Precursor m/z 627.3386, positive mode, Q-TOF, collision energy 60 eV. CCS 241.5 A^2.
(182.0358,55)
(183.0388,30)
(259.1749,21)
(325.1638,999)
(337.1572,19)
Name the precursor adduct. [2M+Na]+. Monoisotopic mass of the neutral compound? 302.1743. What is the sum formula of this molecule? C16H22N4O2. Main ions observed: 325.1638 C16H22N4NaO2+, 182.0358 C10H4N3O+. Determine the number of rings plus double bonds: 8. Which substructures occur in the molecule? amide, methoxy, pyrazole. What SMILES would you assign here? COCCC1(CNC(=O)c2cnn3ncccc23)CCCC1.
